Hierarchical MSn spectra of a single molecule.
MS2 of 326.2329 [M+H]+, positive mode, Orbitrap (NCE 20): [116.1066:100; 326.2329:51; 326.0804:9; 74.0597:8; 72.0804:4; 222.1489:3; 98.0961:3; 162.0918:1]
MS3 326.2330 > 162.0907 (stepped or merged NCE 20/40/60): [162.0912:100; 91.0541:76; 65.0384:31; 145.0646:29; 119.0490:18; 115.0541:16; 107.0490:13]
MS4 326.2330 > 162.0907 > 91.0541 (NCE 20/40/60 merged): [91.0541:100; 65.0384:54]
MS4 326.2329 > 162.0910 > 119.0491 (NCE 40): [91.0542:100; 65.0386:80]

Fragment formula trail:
C18H32NO4+ -(C8H20O3)-> C10H12NO+ -(C3H5NO)-> C7H7+
C18H32NO4+ -(C8H20O3)-> C10H12NO+ -(C2H5N)-> C8H7O+
{"formula": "C18H31NO4", "smiles": "CC(C)NCC(O)COc1ccc(COCCOC(C)C)cc1", "name": "Bisoprolol"}
